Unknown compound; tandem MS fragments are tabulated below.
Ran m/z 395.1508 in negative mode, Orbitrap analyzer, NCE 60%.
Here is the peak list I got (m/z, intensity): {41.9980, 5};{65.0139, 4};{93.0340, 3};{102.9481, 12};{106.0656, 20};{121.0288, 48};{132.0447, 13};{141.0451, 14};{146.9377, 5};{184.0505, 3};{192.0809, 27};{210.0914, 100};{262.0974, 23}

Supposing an [M-H]- ion, M works out to 395.1508 + 1.0073 = 396.1581 Da.
Within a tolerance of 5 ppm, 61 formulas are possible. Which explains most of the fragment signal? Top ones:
C14H18F2N10O2 -0.4 ppm, 94%
C24H20N4O2 -1.4 ppm, 94%
C15H22FN8O2P -1.7 ppm, 94%
C11H25ClN10O2S +2.4 ppm, 88%
C13H25FN6O5S -2.6 ppm, 88%
Result: C24H20N4O2 (-1.4 ppm, RDBE 17). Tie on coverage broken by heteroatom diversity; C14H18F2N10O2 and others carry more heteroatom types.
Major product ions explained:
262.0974 C16H12N3O-, loss of C8H7NO
141.0451 C9H5N2-, loss of C15H14N2O2
132.0447 C8H6NO-, loss of C16H13N3O
106.0656 C7H8N-, loss of C17H11N3O2
41.9980 CNO-, loss of C23H19N3O; cyanate
Which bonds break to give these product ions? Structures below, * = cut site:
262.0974 *c1cnn(-c2ccccc2)c1NC(=O)c1ccccc1
141.0451 *c1cnn(-c2ccccc2)c1*
132.0447 *C(=O)Nc1ccccc1C
106.0656 *Nc1ccccc1C
Hence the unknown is Cc1ccccc1NC(=O)c1cnn(-c2ccccc2)c1NC(=O)c1ccccc1, corresponding to C24H20N4O2.
